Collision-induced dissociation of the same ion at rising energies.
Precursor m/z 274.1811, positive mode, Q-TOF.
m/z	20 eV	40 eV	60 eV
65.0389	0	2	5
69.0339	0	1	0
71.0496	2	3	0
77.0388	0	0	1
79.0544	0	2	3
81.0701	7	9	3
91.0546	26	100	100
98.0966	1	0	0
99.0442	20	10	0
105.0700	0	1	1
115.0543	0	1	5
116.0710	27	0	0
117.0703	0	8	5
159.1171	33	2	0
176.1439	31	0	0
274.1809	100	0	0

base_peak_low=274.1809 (C17H24NO2+); base_peak_high=91.0546 (C7H7+)
1. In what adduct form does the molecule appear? [M+H]+
2. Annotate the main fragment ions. 176.1439 C12H18N+; 159.1171 C12H15+; 116.0710 C5H10NO2+; 99.0442 C5H7O2+; 91.0546 C7H7+
3. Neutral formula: C17H23NO2
4. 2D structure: C(NC(=O)C1CCOC1)C1(c2ccccc2)CCCC1
